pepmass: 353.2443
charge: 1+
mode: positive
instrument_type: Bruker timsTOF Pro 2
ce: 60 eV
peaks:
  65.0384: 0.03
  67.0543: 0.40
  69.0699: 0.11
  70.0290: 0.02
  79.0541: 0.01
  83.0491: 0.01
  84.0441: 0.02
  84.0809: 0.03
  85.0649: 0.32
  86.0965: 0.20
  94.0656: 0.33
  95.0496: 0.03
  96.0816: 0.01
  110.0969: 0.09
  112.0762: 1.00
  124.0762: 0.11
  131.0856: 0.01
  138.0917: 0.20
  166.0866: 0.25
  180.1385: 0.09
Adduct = [M+H]+
Candidate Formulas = C12H32N8O2S (+0.4 ppm), C19H32N2O4 (+2.3 ppm), C14H30F2N6O2 (-8.0 ppm); 26 CHNOPSFCl formulas within 10 ppm
Formula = C19H32N2O4
Precursor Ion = C19H33N2O4+
Fragments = 112.0762 C6H10NO+, 94.0656 C6H8N+, 67.0543 C5H7+
Groups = amide; piperidine
Smiles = CC(OCC1CCCO1)C(=O)NC1CCC(C(=O)N2CCCCC2)C1
